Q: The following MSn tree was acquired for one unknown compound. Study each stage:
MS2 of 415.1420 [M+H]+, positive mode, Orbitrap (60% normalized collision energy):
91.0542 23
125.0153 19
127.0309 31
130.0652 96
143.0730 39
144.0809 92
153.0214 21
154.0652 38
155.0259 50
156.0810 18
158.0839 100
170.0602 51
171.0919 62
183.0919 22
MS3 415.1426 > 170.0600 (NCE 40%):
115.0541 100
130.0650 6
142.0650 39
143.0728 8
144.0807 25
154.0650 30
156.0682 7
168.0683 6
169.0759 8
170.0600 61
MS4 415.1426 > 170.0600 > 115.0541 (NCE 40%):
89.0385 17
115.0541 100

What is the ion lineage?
C22H24ClN2O4+ -(C11H16ClNO3)-> C11H8NO+ -(C2HNO)-> C9H7+
- What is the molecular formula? C22H23ClN2O4
- Suggested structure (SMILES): O(CC(=O)NC(Cc1c[nH]c2ccccc12)C(=O)OCC)c1ccc(Cl)c(C)c1
